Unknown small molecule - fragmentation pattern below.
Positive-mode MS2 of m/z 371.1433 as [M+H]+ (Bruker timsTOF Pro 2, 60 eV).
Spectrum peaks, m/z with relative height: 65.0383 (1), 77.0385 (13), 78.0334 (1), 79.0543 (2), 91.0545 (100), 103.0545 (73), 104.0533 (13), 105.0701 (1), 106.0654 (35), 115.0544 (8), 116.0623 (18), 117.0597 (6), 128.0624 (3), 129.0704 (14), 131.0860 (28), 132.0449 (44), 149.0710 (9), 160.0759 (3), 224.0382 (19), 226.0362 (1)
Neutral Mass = 370.1351
Precursor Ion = C20H23N2O3S+
Diagnostic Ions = 77.0385 = phenyl
Formula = C20H22N2O3S
Rdbe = 11
Smiles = O=C(NC1(c2ccccc2)CCC1)c1ccc(N2CCCS2(=O)=O)cc1
